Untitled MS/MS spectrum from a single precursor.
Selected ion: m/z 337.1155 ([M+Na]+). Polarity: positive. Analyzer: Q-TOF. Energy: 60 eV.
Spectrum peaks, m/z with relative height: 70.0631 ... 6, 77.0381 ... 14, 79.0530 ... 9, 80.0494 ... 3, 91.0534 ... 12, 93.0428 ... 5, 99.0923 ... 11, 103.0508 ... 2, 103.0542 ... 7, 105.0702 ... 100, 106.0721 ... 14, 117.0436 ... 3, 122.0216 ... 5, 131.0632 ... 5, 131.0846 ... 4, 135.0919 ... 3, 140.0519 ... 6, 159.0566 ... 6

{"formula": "C17H18N2O4", "smiles": "c1ccccc1C(CC(=O)O)NC(=O)c1cccnc1OCC"}
